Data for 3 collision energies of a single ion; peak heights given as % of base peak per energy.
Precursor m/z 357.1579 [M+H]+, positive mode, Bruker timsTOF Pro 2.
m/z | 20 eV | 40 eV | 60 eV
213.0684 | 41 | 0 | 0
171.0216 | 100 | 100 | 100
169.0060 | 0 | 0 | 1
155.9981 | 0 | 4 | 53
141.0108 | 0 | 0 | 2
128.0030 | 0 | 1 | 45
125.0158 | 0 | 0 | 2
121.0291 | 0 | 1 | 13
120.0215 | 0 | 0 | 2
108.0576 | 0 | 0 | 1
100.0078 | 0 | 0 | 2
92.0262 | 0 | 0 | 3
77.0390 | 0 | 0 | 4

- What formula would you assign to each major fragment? 213.0684 C11H14ClO2+; 171.0216 C8H8ClO2+; 155.9981 C7H5ClO2+; 128.0030 C6H5ClO+; 121.0291 C7H5O2+
- Assigned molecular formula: C17H25ClN2O4
- Inferred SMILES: CCCOc1c(Cl)cc(CN2CCOC(C)C2C(N)=O)cc1OC
- Name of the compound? (2R,3S)-4-[(3-chloro-5-methoxy-4-propoxyphenyl)methyl]-2-methylmorpholine-3-carboxamide
